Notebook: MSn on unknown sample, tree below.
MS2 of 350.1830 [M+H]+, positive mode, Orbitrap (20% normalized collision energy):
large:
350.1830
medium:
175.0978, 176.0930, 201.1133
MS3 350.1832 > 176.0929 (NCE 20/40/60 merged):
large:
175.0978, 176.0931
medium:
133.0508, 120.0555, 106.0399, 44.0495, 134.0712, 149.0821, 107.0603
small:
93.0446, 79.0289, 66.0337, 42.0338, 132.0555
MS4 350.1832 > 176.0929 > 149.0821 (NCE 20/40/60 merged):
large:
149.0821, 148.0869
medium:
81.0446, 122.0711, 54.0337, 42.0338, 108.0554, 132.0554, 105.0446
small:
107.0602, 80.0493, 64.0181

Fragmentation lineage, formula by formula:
C17H20N9+ -(C9H10N4)-> C8H10N5+ -(CHN)-> C7H9N4+
Question: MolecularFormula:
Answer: C17H19N9
Question: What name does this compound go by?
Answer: 9-methyl-6-(4-{2-methylpyrazolo[1,5-a]pyrazin-4-yl}piperazin-1-yl)-9H-purine
Question: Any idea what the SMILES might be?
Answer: n1cnc(N2CCN(c3nccn4nc(C)cc34)CC2)c2ncn(C)c12
